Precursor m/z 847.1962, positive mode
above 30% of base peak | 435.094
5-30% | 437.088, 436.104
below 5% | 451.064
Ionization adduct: [2M+Na]+. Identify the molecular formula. C20H20N4O2S2. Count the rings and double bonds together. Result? 13. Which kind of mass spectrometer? Bruker timsTOF Pro 2. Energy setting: 20 eV. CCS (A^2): 281.2.
